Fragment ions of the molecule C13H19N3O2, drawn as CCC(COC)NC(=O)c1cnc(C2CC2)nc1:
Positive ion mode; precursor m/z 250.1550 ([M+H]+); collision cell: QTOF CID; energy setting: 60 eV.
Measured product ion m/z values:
68.050	58
69.045	12
70.030	28
77.039	42
78.035	20
79.030	21
79.043	16
79.054	11
80.050	49
81.046	29
92.038	14
92.050	68
93.045	49
93.058	42
94.066	38
105.045	14
118.053	15
119.061	100
120.068	54
121.077	53
